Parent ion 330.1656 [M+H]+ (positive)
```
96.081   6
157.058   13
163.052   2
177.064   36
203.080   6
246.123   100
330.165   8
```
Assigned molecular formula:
C13H18F3N7
Annotated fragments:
246.123 C11H15F3N3+; 177.064 C7H8F3N2+; 157.058 C7H7F2N2+
List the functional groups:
tertiary amine, piperidine, imidazole, trifluoromethyl
Suggested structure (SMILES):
Cn1cc(C(F)(F)F)nc1C1CCCN(Cc2nnnn2C)C1
MS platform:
Bruker timsTOF Pro 2
CE:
stepped 20/40/60 eV
CCS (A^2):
167.2
